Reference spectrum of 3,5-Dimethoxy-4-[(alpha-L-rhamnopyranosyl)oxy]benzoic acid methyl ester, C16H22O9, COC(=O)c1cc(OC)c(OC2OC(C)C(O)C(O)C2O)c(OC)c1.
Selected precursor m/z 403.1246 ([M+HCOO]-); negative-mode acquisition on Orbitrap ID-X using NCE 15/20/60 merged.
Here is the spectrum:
44.9978	100	CHO2-
181.0137	5
196.0371	4	C9H8O5-
211.0606	16	C10H11O5-
